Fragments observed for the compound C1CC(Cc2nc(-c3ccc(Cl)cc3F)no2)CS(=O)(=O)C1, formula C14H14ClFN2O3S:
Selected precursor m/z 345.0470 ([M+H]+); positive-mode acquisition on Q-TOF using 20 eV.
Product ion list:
peak_list = [(147.0479, 0.43), (171.0127, 0.04), (175.0428, 1.00), (345.0482, 0.49)]
